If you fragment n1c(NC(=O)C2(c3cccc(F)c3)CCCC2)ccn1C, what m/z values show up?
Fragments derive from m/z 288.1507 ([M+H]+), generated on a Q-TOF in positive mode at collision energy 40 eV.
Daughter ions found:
98.0722 8
108.0566 5
109.0459 100
124.0512 2
135.0613 2
163.0926 29
